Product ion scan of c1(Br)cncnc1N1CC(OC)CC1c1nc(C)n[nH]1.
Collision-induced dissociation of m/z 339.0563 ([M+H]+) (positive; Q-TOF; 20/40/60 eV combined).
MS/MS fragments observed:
+++ [over 30%]: m/z 134.0717 [C7H8N3+], 136.0512 [C6H6N3O+], 197.9663 [C6H5BrN3+], 229.9929 [C7H9BrN3O+], 259.1305 [C12H15N6O+], 339.0561 [C12H16BrN6O+]
++ [5 to 30%]: m/z 78.0341 [C5H4N+], 109.0396, 110.0721 [C5H8N3+], 118.0406 [C6H4N3+], 119.0482, 120.0551 [C6H6N3+], 173.9671 [C4H5BrN3+], 202.9820, 214.9696
